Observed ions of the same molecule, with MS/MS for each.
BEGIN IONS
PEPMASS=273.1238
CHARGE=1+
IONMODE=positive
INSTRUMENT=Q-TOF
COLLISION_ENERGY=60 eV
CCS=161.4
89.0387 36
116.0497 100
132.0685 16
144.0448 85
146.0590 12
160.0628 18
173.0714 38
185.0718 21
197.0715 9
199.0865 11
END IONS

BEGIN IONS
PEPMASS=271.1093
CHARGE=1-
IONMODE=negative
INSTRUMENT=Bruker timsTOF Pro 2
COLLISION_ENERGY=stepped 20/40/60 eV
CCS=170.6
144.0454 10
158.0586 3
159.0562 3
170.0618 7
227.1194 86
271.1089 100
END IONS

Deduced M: 272.1165 from 273.1238 as [M+H]+; 272.1166 from 271.1093 as [M-H]-.
Formula: C15H16N2O3
Fragments: from the [M+H]+ precursor, 185.0718 C11H9N2O+; 173.0714 C10H9N2O+; 160.0628 C9H8N2O+; 144.0448 C9H6NO+; 116.0497 C8H6N+
Smiles: c1(O)cccc2ccc(N3CCC(C(=O)O)CC3)nc12
